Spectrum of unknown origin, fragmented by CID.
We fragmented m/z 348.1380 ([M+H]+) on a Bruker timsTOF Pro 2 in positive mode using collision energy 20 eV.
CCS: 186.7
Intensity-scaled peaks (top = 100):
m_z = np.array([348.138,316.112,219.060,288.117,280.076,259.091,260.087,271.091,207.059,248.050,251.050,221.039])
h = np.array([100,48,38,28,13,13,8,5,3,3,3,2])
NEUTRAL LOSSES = CH4O (methanol) to 316.112, C4H8O2 (C4H8O2) to 260.087
FORMULA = C17H21N3O3S
SMILES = COCc1nc(OC)c2c(C)c(C(=O)N3CCC34CCC4)sc2n1
